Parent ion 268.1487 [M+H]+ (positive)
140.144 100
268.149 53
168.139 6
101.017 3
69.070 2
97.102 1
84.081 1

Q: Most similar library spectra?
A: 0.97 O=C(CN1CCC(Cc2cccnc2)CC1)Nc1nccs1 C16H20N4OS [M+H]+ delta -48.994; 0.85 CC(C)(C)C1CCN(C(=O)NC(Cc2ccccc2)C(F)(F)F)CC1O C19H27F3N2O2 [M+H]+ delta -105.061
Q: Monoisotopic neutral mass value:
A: 267.1405
Q: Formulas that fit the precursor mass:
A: C13H21N3OS (+3.3 ppm), C12H23ClFNO2 (+4.8 ppm), C9H21N3O6 (-6.0 ppm); 14 CHNOPSFCl formulas within 10 ppm
Q: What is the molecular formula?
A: C13H21N3OS
Q: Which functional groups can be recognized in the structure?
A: amide, tertiary amine, piperidine, thiazole
Q: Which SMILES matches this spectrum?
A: O=C(CN1CCCC(C)(CC)C1)Nc1nccs1
Q: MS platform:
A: Bruker timsTOF Pro 2
Q: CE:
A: stepped 20/40/60 eV
Q: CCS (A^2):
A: 162.3
